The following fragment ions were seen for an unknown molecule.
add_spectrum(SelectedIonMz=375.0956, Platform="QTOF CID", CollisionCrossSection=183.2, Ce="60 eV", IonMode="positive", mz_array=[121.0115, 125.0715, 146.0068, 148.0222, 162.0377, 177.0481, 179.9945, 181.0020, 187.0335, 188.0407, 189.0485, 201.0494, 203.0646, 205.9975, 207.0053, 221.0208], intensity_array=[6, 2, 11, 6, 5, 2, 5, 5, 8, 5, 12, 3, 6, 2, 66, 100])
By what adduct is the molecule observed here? [M+H]+
Suggest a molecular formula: C17H18N4O2S2
Best-matching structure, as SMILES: O=c1n(C)c(CSc2nc(C)nc3sc4c(c23)CCC4)cc(=O)n1C
